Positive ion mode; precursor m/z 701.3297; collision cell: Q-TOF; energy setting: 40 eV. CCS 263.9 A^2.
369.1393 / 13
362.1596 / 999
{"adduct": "[2M+Na]+", "formula": "C18H21N5O2", "fragments": "362.1596 C18H21N5NaO2+"}
